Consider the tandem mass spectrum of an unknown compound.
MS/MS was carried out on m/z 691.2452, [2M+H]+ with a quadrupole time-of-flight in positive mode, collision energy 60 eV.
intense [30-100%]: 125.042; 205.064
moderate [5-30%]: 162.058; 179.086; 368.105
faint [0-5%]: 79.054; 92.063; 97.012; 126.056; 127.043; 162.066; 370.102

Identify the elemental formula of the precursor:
C28H47N6O6S4+
Suggest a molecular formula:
C14H23N3O3S2
Sum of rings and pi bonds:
5
Annotation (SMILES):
Cc1ccc(C(C)NC(=O)NC2CCCN(S(C)(=O)=O)C2)s1
